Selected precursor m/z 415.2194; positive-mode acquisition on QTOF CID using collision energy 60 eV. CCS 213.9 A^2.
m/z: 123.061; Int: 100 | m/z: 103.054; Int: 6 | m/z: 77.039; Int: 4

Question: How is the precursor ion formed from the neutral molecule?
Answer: [M+H]+
Question: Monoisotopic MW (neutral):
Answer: 414.2119
Question: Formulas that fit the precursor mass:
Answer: C19H34N4O2S2 (-0.5 ppm), C24H28F2N2O2 (+0.6 ppm), C17H35ClN2O7 (-2.8 ppm), C22H30N4O2S (+7.7 ppm), C12H28F2N10O2S (+8.6 ppm); 91 CHNOPSFCl formulas within 10 ppm
Question: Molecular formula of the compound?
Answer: C24H28F2N2O2
Question: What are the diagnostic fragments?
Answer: 77.039 = phenyl
Question: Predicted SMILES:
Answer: Cc1cc(CNC(=O)C2CCC(C(=O)NCc3ccc(F)c(C)c3)CC2)ccc1F
